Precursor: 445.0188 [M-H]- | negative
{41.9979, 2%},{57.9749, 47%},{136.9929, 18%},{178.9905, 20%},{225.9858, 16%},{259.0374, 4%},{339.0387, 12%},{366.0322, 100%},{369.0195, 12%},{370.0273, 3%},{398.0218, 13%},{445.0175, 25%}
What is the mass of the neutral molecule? 446.0274. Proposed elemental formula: C19H15ClN4O3S2. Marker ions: 41.9979 = cyanate. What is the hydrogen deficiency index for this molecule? 14. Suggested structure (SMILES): CS(=O)(=O)c1ccc2nc(NC(=O)c3cccc(Cn4cc(Cl)cn4)c3)sc2c1. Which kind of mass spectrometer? Orbitrap ID-X. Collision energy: NCE 45.
